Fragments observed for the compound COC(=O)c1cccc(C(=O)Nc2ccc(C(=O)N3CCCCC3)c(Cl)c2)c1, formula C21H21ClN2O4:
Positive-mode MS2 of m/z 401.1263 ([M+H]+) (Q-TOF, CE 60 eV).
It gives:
- tall (above 30% of base peak): 163.040 [C9H7O3+]	133.029 [C8H5O2+]	135.044 [C8H7O2+]	105.034 [C7H5O+]	154.990
- medium (5-30%): 77.039 [C6H5+]	103.018 [C7H3O+]	120.021	75.024 [C6H3+]	119.013 [C7H3O2+]	107.050 [C7H7O+]
- short (below 5%): 84.081 [C5H10N+]	99.000	126.995	149.023 [C8H5O3+]	257.025
